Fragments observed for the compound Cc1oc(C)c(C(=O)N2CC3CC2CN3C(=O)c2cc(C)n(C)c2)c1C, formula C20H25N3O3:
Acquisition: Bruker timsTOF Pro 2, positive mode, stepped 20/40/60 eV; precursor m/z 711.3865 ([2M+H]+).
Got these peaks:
# s, over 30%
356.196 [C20H26N3O3+]
# m, 5 to 30%
103.054	122.060 [C7H8NO+]	123.056 [C6H7N2O+]	129.103
Ion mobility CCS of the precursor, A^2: 258.0
